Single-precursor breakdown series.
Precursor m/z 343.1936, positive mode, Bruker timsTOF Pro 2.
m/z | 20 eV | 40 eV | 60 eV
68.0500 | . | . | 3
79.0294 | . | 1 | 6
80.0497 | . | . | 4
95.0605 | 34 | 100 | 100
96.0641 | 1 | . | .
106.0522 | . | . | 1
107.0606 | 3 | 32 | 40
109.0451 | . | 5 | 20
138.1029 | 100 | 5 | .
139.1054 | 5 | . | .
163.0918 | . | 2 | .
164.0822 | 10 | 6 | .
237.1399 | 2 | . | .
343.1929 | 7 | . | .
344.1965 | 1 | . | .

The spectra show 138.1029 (C7H12N3+) as the strongest signal at low energy, with 95.0605 (C5H7N2+) taking its place at high energy.
{"adduct": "[M+H]+", "fragments": "138.1029 C7H12N3+, 109.0451 C7H6F+, 107.0606 C6H7N2+, 95.0605 C5H7N2+", "formula": "C19H23FN4O", "smiles": "CN(CCc1cnccn1)C(=O)NC1CCC(c2cccc(F)c2)C1"}
